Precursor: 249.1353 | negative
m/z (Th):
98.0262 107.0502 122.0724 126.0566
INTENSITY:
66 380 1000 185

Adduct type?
[M-H]-
Which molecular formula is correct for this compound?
C12H18N4O2
Formula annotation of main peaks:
126.0566 C6H8NO2-; 122.0724 C6H8N3-; 98.0262 C4H4NO2-
Putative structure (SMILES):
C(C)c1ncc(NC(=O)NC2(CO)CCC2)cn1
Which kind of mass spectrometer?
Bruker timsTOF Pro 2
Energy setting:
stepped 20/40/60 eV
Collision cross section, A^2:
161.7
